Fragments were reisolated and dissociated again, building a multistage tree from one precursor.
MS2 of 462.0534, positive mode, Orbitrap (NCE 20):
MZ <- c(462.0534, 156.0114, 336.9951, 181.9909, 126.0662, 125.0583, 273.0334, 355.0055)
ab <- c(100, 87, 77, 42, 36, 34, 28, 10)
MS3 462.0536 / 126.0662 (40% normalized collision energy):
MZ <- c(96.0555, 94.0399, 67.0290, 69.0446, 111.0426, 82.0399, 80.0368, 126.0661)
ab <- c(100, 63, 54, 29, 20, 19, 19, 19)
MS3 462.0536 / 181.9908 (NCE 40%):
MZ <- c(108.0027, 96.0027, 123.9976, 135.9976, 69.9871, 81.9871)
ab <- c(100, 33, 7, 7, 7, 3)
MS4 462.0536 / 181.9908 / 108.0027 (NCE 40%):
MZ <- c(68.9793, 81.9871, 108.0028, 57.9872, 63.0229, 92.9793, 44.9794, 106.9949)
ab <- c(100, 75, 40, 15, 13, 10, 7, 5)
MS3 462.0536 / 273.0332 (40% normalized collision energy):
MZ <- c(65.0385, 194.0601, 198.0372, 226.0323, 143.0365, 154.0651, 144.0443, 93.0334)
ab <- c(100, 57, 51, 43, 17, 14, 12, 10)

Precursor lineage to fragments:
C18H16N5O6S2+, minus C13H8N2O5S2 gives C5H8N3O+
C18H16N5O6S2+, minus C11H12N4O3S gives C7H4NO3S+, minus CNO3 gives C6H4S+
C18H16N5O6S2+, minus C5H7N3O3S gives C13H9N2O3S+
Which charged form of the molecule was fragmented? [M+H]+. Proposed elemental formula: C18H15N5O6S2. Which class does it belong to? Benzene and substituted derivatives / Benzenesulfonamides. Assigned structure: COc1nccnc1NS(=O)(=O)c1ccc(NC(=O)C=Cc2ccc([N+](=O)[O-])s2)cc1. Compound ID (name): Necrosulfonamide.
